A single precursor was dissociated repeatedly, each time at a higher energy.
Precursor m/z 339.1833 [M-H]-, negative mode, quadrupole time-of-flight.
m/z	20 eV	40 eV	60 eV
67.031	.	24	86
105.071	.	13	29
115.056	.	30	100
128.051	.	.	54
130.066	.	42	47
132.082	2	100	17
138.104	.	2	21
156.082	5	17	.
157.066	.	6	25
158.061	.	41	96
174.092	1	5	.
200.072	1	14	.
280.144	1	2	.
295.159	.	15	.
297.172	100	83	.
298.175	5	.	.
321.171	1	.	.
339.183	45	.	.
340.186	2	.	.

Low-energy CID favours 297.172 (C17H21N4O-), whereas high-energy CID favours 115.056 (C9H7-).
Q: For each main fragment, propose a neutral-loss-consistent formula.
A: 297.172 C17H21N4O-, 295.159 C17H19N4O-, 200.072 C12H10NO2-, 158.061 C10H8NO-, 157.066 C11H9O-, 156.082 C11H10N-, 138.104 C7H12N3-, 132.082 C9H10N-
Q: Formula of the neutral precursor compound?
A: C19H24N4O2
Q: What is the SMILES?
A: CC(=O)N1Cc2ccccc2CC1C(=O)NCC(C)Cn1cccn1
